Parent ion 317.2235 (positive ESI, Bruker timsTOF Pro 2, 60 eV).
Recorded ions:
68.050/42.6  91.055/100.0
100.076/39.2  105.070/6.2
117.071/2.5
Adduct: [M+H]+
Neutral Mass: 316.2151
Precursor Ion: C19H29N2O2+
Fragments: 105.070 C8H9+, 100.076 C5H10NO+, 91.055 C7H7+, 68.050 C4H6N+
Diagnostic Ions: 91.055 = benzyl/tropylium
Formula: C19H28N2O2
Rdbe: 7
Groups: amide; methoxy; secondary amine; benzene ring; pyrrolidine
Name: (2R,4S)-N-[(1-benzylcyclopentyl)methyl]-4-methoxypyrrolidine-2-carboxamide
Smiles: C1(OC)CNC(C(=O)NCC2(Cc3ccccc3)CCCC2)C1
